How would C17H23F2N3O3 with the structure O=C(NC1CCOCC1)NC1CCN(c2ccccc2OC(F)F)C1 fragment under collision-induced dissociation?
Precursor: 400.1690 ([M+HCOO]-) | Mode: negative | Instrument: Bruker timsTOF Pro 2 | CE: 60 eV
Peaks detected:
mz_values <- c(177.1037, 107.0376)
intensity_values <- c(1000, 179)
annotation <- c("C10H13N2O-", "C6H5NO-")
